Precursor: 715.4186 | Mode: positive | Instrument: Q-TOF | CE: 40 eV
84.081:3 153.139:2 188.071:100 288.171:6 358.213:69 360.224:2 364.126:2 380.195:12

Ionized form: [2M+H]+
Neutral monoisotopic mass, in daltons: 357.2052
Molecular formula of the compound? C20H27N3O3
Formula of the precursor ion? C40H55N6O6+
Deduced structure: CC(=O)N1CCc2cc(C(=O)N3CCCC(NC(=O)C(C)C)C3)ccc21
